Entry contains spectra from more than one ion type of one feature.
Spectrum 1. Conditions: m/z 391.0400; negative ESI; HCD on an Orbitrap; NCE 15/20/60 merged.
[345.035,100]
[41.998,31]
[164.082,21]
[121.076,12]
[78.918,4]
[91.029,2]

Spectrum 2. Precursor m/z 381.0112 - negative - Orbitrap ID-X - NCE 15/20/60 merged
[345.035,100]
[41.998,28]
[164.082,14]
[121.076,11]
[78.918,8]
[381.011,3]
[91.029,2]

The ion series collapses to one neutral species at 346.0418 from 391.0400 as [M+HCOO]-; 346.0418 from 381.0112 as [M+Cl]-.
formula: C15H15BrN4O
fragments: from the [M+HCOO]- precursor, 345.035 C15H14BrN4O-; 164.082 C8H10N3O-; 121.076 C7H9N2-; 78.918 Br-; 41.998 CNO-
smiles: C(=NNC(=O)c1n[nH]c2c1CCCC2)c1ccc(Br)cc1
